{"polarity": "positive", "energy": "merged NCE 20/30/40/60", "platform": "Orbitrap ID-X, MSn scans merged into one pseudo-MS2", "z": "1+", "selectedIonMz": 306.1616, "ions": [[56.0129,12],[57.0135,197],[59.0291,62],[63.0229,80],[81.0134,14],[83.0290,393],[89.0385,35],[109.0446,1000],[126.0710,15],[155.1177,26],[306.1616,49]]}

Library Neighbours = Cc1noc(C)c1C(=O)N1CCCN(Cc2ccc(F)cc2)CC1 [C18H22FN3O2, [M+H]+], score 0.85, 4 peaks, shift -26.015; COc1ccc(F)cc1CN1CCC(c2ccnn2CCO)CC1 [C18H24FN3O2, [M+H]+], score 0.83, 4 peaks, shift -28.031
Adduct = [M+H]+
Formula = C16H20FN3O2
Smiles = N(Cc1ccccc1F)C(=O)Cc1noc(CC(C)CC)n1
